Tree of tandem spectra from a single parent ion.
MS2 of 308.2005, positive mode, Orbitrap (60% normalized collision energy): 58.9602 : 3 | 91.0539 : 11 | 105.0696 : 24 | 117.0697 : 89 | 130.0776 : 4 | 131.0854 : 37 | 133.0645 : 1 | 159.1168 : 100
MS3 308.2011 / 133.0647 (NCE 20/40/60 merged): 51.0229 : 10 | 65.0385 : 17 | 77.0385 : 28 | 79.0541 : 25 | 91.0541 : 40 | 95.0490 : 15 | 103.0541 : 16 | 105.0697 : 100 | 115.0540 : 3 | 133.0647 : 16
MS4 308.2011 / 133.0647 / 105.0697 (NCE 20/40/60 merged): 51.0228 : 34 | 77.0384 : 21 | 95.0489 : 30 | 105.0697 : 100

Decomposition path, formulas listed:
C21H26NO+, minus C12H17N gives C9H9O+, minus CO gives C8H9+
adduct: [M+H]+
formula: C21H25NO
smiles: CC(NC(=O)CCc1ccccc1)c1ccc2c(c1)CCCC2
name: 3-phenyl-N-[1-(5,6,7,8-tetrahydronaphthalen-2-yl)ethyl]propanamide
